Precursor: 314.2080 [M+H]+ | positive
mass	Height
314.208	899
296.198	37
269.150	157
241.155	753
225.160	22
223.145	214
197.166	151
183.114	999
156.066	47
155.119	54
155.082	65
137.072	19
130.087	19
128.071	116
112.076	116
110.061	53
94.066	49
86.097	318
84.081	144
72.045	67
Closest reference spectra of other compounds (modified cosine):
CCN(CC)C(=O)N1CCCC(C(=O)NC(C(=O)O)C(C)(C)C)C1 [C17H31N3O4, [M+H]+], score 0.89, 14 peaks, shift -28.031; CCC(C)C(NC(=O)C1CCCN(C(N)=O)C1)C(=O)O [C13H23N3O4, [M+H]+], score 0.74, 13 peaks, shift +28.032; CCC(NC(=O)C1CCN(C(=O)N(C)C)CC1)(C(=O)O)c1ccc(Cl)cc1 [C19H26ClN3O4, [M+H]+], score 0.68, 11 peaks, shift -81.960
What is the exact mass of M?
313.2002
Which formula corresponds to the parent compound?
C15H27N3O4
What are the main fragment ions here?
269.150 C13H21N2O4+; 241.155 C12H21N2O3+; 223.145 C12H19N2O2+; 197.166 C11H21N2O+; 183.114 C9H15N2O2+; 112.076 C6H10NO+; 86.097 C5H12N+; 84.081 C5H10N+
List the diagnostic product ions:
84.081 = tetrahydropyridinium (piperidine type)
Proposed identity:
2-{[1-(dimethylcarbamoyl)piperidin-3-yl]formamido}-3,3-dimethylbutanoic acid
Elucidated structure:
O=C(NC(C(=O)O)C(C)(C)C)C1CCCN(C(=O)N(C)C)C1
MS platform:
Bruker timsTOF Pro 2
Energy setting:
stepped 20/40/60 eV
CCS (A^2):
175.9
